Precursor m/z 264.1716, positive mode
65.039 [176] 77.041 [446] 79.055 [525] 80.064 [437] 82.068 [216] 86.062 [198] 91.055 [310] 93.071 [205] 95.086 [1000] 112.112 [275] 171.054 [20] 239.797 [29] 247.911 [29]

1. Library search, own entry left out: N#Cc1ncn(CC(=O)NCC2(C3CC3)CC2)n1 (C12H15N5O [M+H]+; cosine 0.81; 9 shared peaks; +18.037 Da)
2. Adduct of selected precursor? [M+H-H2O]+
3. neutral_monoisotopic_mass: 281.1739
4. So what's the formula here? C14H23N3O3
5. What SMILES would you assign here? CCc1onc(C)c1NC(=O)NCC1(O)CCCCC1
6. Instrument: Bruker timsTOF Pro 2
7. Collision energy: 60 eV
8. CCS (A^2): 165.3
